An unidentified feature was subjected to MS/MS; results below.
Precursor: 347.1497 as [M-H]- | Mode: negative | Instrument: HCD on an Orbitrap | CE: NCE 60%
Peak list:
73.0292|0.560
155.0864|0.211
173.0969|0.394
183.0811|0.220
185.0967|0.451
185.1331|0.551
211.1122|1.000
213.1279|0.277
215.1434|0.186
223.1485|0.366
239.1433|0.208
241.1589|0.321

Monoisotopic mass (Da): 348.1573
Assign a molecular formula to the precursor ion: C19H23O6-
Note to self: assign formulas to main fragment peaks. 211.1122 C15H15O-, 185.1331 C14H17-, 185.0967 C13H13O-, 173.0969 C12H13O-, 73.0292 C3H5O2-
Suggest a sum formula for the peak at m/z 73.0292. C3H5O2-
For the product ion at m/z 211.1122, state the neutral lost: C4H8O5
Anyone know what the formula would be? C19H24O6
Calc. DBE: 8
How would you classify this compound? Lipids and lipid-like molecules > Prenol lipids > Diterpenoids
From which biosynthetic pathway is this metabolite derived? Terpenoids; Diterpenoids; Gibberellins
Moieties: carboxylic acid, lactone, alcohol
Proper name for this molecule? Gibberellin A54
Molecular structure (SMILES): C=C1CC23CC1CCC2C12OC(=O)C(C)(C(O)CC1O)C2C3C(=O)O
